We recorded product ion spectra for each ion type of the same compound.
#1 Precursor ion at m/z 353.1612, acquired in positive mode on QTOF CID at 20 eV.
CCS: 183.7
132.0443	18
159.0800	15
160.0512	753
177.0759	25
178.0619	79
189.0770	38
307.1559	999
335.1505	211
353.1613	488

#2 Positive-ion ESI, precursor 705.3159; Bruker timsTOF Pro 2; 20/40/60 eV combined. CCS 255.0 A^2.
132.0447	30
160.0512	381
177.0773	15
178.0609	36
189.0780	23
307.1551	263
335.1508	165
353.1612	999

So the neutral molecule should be 352.1539 from 353.1612 as [M+H]+; 352.1543 from 705.3159 as [2M+H]+.
Question: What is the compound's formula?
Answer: C19H20N4O3
Question: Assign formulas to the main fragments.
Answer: from the [M+H]+ precursor, 335.1505 C19H19N4O2+, 307.1559 C18H19N4O+, 189.0770 C9H9N4O+, 160.0512 C8H6N3O+
Question: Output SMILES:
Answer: n1(C)nnc2cc(C(=O)NCC(CC)(C(=O)O)c3ccccc3)ccc21
